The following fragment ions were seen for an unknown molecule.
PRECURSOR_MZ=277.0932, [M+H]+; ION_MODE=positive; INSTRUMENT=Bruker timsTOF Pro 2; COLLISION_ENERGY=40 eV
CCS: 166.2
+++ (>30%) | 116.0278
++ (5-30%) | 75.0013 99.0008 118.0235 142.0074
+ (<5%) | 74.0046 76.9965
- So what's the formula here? C10H14F2N4OS
- Notes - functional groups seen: urea
- Write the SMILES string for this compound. Cc1nnc(NC(=O)NCCC2CC(F)(F)C2)s1
- What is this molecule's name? 3-[2-(3,3-difluorocyclobutyl)ethyl]-1-(5-methyl-1,3,4-thiadiazol-2-yl)urea
